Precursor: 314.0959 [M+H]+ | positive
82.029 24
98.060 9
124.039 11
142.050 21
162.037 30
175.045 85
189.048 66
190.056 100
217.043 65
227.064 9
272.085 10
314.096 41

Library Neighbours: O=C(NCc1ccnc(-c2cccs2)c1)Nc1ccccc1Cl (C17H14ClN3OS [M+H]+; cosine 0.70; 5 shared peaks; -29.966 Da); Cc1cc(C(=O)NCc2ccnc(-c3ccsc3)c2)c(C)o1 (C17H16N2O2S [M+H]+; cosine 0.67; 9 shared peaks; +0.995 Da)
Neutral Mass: 313.0885
Formula: C16H15N3O2S
Fragments: 190.056 C10H10N2S+, 189.048 C10H9N2S+, 175.045 C10H9NS+
Rdbe: 11
Smiles: Cc1noc(C)c1C(=O)NCc1ccnc(-c2cccs2)c1
Instrument: Orbitrap ID-X
Collision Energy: NCE 45
